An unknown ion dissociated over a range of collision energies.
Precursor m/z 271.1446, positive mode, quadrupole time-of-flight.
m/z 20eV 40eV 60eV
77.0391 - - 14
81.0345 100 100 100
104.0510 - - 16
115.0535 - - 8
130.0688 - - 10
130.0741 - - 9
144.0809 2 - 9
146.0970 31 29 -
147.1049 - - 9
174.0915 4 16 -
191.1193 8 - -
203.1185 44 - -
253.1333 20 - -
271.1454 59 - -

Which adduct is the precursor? [M+H]+
Peak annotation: 253.1333 C16H17N2O+, 203.1185 C12H15N2O+, 174.0915 C11H12NO+, 146.0970 C10H12N+, 104.0510 C7H6N+, 81.0345 C5H5O+, 77.0391 C6H5+
Anyone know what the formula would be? C16H18N2O2
Structure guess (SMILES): O=C1C(NCc2ccco2)CCCN1c1ccccc1
